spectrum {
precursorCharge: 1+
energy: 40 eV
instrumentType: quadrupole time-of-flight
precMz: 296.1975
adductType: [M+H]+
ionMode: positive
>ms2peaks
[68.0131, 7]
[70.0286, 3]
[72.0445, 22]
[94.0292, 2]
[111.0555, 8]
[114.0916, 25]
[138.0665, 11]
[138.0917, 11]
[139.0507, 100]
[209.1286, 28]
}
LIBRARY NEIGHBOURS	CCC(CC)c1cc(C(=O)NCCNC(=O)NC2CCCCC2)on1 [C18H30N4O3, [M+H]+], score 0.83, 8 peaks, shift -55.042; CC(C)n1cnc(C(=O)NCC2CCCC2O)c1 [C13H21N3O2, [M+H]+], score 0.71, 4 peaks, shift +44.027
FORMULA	C15H25N3O3
FRAGMENTS	209.1286 C11H17N2O2+, 139.0507 C6H7N2O2+, 138.0665 C6H8N3O+, 114.0916 C6H12NO+, 72.0445 C3H6NO+
RDBE	5
NAME	2-methyl-N-(2-{[3-(pentan-3-yl)-1,2-oxazol-5-yl]formamido}ethyl)propanamide
SMILES	CCC(CC)c1cc(C(=O)NCCNC(=O)C(C)C)on1
